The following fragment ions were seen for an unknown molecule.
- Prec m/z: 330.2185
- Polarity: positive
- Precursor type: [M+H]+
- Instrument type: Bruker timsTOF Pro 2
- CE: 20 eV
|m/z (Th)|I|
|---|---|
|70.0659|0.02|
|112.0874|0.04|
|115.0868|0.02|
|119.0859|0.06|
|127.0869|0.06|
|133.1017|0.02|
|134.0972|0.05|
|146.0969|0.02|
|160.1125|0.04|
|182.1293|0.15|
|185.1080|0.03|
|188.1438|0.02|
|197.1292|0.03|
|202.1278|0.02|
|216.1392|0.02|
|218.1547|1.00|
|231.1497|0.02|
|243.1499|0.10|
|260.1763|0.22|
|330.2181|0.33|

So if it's [M+H]+, the molecule itself is 330.2185 - 1.0073 = 329.2112 Da.
Candidates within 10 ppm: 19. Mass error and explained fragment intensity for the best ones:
C10H29FN7O2P +2.4 ppm, 79%
C19H27N3O2 +2.7 ppm, 98%
C9H25F2N9O2 +3.9 ppm, 78%
C12H24FN9O +7.4 ppm, 95%
On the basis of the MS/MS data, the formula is C19H27N3O2 (+2.7 ppm; 8 rings and double bonds).
Fragment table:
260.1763 C15H22N3O+, loss of C4H6O
218.1547 C14H20NO+, loss of C5H8N2O
182.1293 C9H16N3O+, loss of C10H12O
127.0869 C6H11N2O+, loss of C13H17NO
119.0859 C9H11+, loss of C10H17N3O2
Possible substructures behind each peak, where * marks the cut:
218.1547 *CN1CC(c2cc(C)ccc2C)OCC1C
127.0869 *Cc1noc(CCC)n1
119.0859 *C(*)c1cc(C)ccc1C
The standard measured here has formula C19H27N3O2 and structure CCCc1nc(CN2CC(c3cc(C)ccc3C)OCC2C)no1.
